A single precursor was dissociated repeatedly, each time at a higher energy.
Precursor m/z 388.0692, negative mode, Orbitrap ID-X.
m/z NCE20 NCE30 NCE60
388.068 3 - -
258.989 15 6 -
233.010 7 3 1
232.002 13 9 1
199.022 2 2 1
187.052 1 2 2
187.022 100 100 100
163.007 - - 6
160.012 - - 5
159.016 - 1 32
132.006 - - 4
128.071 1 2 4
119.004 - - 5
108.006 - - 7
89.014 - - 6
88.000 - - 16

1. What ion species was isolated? [M-H]-
2. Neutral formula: C14H14F3N5O3S
3. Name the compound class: Organoheterocyclic compounds > Triazolopyridazines
4. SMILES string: O=C(O)C1CCN(C(=O)CSc2ccc3nnc(C(F)(F)F)n3n2)CC1
